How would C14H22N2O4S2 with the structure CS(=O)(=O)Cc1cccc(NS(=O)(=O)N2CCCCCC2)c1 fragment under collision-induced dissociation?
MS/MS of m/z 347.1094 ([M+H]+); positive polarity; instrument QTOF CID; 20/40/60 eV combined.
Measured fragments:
minor, below 5%: [104.049, 105.057, 144.081, 186.022, 201.140, 248.005]
moderate, 5-30%: [70.066, 77.039, 78.047, 79.055, 96.081, 162.059, 168.011, 184.043, 186.128]
major, above 30% of base peak: [98.097, 106.065, 203.154, 267.116, 347.109]
